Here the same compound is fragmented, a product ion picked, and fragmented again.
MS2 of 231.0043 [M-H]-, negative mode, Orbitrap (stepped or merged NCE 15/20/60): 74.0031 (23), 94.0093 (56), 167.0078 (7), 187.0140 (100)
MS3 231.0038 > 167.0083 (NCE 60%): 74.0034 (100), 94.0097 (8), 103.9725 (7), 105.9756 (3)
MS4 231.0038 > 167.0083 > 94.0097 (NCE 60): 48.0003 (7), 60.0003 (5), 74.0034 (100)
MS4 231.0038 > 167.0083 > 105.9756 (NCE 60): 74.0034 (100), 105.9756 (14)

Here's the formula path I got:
C8H5F2N2O2S- -(CHFO2)-> C7H4FN2S- -(C2H4FN)-> C5NS-
1. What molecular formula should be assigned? C8H6F2N2O2S
2. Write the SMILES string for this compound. Cn1nc(C(F)F)c2cc(C(=O)O)sc21
